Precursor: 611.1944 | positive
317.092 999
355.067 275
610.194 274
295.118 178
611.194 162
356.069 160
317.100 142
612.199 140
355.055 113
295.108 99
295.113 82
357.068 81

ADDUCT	[2M+Na]+
FORMULA	C14H18N2O3S
SMILES	COC(=O)C1CC1C(=O)NC1(c2nccs2)CCCC1
INSTRUMENT	Bruker timsTOF Pro 2
COLLISION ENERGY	20 eV
CCS	230.6
